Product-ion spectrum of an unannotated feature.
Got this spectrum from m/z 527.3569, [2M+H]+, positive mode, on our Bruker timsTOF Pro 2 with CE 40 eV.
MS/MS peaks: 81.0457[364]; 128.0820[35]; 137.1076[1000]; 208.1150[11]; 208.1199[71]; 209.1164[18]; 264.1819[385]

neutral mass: 263.1746
precursor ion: C26H43N10O2+
fragments: 264.1819 C13H22N5O+, 208.1199 C9H14N5O+, 137.1076 C8H13N2+, 128.0820 C5H10N3O+, 81.0457 C4H5N2+
formula: C13H21N5O
rdbe: 6
groups: aniline nitrogen, pyrazole
smiles: n1cc(CNc2nnc(CCC)o2)cn1C(C)(C)C
